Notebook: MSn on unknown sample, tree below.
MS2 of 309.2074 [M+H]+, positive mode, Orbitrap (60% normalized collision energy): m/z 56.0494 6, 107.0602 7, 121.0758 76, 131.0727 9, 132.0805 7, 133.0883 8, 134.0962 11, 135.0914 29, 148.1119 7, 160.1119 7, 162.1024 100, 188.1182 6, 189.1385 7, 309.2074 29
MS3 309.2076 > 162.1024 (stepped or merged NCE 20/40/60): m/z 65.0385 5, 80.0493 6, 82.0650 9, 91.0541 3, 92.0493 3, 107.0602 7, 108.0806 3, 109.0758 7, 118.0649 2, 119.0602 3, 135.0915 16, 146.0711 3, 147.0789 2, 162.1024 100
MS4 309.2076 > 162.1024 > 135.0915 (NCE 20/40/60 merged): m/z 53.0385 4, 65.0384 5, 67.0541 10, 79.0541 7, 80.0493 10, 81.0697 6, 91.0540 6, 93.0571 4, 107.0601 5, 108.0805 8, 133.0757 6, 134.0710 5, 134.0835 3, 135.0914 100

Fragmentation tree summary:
C19H25N4+ -(C10H13N)-> C9H12N3+ -(CHN)-> C8H11N2+
What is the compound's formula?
C19H24N4
Translate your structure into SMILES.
Cc1cccc(N2CCN(c3ncnc4c3CCC4)CC2)c1C
